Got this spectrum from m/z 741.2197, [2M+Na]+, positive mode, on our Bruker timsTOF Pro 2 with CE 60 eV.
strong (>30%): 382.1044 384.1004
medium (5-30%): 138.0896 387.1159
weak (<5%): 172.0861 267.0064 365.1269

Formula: C17H18ClN5O2
Smiles: CC1CN(C(=O)Nc2ccn(-c3ccc(C#N)cc3Cl)n2)CC1CO
